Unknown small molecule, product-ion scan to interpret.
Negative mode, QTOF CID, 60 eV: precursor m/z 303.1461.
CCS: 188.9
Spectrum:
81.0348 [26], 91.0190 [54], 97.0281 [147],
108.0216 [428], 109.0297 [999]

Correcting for [M-H]-, the parent compound comes out at 303.1461 + 1.0073 = 304.1534 Da.
Mass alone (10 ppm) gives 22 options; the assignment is C15H20N4O3, error -0.5 ppm, RDBE 8.
The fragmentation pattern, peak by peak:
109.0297 C6H5O2-, loss of C9H14N4O
108.0216 C4H2N3O-, loss of C11H17NO2
91.0190 C6H3O-, loss of C9H16N4O2
Matched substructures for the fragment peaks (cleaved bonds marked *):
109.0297 *Oc1ccccc1O*
In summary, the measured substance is CCCN(Cc1nc(=O)[nH][nH]1)CC1COc2ccccc2O1, of composition C15H20N4O3.
